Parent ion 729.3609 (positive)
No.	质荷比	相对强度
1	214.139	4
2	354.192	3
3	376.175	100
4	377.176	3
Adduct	[2M+Na]+
Neutral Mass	353.1852
Formula	C19H23N5O2
Instrument	Bruker timsTOF Pro 2
Collision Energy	20/40/60 eV combined
Ccs	256.1
